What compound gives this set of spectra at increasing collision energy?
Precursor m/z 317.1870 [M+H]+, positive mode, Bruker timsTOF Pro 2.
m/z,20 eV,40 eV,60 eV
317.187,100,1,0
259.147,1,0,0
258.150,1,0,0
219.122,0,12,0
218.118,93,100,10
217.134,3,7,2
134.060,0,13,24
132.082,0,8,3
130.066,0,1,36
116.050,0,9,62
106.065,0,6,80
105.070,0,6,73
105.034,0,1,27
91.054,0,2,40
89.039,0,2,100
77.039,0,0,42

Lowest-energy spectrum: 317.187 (C18H25N2O3+) on top. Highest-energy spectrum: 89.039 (C7H5+) on top.
Q: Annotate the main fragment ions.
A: 218.118 C13H16NO2+; 134.060 C8H8NO+; 130.066 C9H8N+; 116.050 C8H6N+; 106.065 C7H8N+; 105.034 C7H5O+; 91.054 C7H7+; 89.039 C7H5+
Q: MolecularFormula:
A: C18H24N2O3
Q: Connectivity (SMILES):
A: C(=O)(c1ccc(CNC(=O)C(C)(C)C)cc1)N1C2COCC1C2
